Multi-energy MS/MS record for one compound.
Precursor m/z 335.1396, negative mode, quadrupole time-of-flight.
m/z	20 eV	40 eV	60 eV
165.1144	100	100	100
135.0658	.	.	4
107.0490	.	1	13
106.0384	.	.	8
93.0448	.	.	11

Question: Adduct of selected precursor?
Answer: [M+Cl]-
Question: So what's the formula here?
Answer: C15H20N6O
Question: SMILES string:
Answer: Cc1cncc(NC(=O)N2CCN(C)C(c3ncc[nH]3)C2)c1
